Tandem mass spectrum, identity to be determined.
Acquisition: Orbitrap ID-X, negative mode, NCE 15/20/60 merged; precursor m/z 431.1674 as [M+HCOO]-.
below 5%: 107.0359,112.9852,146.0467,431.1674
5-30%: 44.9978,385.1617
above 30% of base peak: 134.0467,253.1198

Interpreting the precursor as [M+HCOO]- gives M = 431.1674 - 44.9982, i.e. 386.1692 Da.
Within 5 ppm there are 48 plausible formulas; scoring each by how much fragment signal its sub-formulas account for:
C12H23N10O3P -0.1 ppm, 99%
C18H22N6O4 -2.7 ppm, 99%
C16H21F3N6O2 +3.6 ppm, 100%
Fragment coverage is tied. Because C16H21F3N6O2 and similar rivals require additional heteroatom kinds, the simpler C18H22N6O4 is chosen (-2.7 ppm; RDBE 11).
Product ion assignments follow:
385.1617 C18H21N6O4-, loss of formic acid from the adduct (CH2O2)
134.0467 C5H4N5-, loss of C14H19NO6; deprotonated adenine
Fragment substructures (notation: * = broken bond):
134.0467 *Nc1ncnc2c1ncn2*
What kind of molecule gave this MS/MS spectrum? Nucleosides, nucleotides, and analogues > Purine nucleosides
This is APNEA (C18H22N6O4): Nc1ccc(CCNc2ncnc3c2ncn3C2OC(CO)C(O)C2O)cc1
